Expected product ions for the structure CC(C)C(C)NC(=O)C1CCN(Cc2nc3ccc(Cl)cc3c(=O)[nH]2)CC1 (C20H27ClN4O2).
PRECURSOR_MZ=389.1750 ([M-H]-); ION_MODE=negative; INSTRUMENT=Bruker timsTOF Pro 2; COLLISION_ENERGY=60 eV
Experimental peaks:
strong (>30%): 192.0094
medium (5-30%): 208.0280 [C9H7ClN3O-] 220.0281 [C10H7ClN3O-] 218.0128 [C10H5ClN3O-] 179.0014 [C8H4ClN2O-] 171.0434 185.0590 191.0014 [C9H4ClN2O-]
weak (<5%): 149.9985 [C7H3ClN2-] 177.9937 [C8H3ClN2O-] 205.0171 [C10H6ClN2O-]
